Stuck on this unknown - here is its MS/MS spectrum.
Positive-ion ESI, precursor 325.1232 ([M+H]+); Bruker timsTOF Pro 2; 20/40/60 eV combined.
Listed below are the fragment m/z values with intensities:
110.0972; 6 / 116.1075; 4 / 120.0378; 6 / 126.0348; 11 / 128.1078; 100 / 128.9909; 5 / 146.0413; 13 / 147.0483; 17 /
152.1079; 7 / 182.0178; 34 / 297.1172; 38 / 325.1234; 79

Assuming [M+H]+, subtracting the adduct gives 325.1232 - 1.0073 = 324.1159 Da for the neutral.
My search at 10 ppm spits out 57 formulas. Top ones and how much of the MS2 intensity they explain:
C10H15F3N6O3 +0.5 ppm, 90%
C15H18ClFN4O +1.9 ppm, 100%
C14H18FN4O2P +2.4 ppm, 100%
C13H14F2N6O2 +4.0 ppm, 98%
Fragment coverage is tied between C15H18ClFN4O and C14H18FN4O2P; the assignment is C15H18ClFN4O (+1.9 ppm, RDBE 8).
Breaking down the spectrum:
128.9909 C6H3ClF+, loss of C9H16N4O
128.1078 C7H14NO+, loss of C8H5ClFN3
116.1075 C6H14NO+, loss of C9H5ClFN3
110.0972 C7H12N+, loss of C8H7ClFN3O
Fragmentation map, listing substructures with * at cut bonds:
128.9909 *c1ccc(F)c(Cl)c1
128.1078 *CN1CCC(CO)CC1
116.1075 *N1CCC(CO)CC1
110.0972 *CC1CCN(C*)CC1
In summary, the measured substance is c1c(CN2CCC(CO)CC2)nnn1-c1ccc(F)c(Cl)c1, of composition C15H18ClFN4O.
